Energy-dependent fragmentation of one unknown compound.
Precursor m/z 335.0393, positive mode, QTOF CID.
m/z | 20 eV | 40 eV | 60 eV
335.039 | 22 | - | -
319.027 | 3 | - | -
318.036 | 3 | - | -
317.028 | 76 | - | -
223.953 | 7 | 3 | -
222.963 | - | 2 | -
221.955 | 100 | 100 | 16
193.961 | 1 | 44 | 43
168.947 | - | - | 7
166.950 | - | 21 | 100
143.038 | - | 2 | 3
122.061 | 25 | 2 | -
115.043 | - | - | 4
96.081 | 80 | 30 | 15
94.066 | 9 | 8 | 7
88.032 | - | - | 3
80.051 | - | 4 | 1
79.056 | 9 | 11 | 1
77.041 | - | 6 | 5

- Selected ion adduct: [M+H]+
- Assign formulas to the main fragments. 317.028 C15H14BrN2O+, 221.955 C9H5BrNO+, 193.961 C8H5BrN+, 122.061 C7H8NO+, 96.081 C6H10N+, 79.056 C6H7+
- Empirical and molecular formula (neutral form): C15H15BrN2O2
- SMILES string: c12cc(C(=O)N3CC(O)C4(CC4)C3)[nH]c1cccc2Br
